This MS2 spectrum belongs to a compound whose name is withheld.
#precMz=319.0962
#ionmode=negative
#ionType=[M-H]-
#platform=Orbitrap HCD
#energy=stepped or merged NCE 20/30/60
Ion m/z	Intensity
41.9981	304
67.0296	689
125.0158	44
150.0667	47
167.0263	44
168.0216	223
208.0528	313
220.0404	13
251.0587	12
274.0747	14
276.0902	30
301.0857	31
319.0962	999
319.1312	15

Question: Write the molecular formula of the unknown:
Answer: C15H17ClN4O2
Question: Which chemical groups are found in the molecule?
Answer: amide; benzene ring; pyrazole; aryl chloride
Question: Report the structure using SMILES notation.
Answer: Cc1cc(C(=O)NC(C)(Cn2cccn2)C(N)=O)ccc1Cl
